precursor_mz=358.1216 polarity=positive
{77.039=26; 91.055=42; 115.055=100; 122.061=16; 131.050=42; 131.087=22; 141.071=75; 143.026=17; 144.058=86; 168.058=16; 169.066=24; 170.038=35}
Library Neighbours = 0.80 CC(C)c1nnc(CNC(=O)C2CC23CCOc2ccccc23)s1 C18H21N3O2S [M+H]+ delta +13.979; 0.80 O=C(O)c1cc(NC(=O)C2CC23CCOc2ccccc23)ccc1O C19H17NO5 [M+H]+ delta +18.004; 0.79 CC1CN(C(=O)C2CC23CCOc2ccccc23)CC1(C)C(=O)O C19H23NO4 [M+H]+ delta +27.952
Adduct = [M+H]+
Formula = C20H20ClNO3
Diagnostic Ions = 77.039 = phenyl
Groups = amide, methoxy, benzene ring, aryl chloride
Smiles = COc1cc(Cl)c(NC(=O)C2CC23CCOc2ccccc23)cc1C
Instrument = Bruker timsTOF Pro 2
Collision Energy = 60 eV
Ccs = 182.0
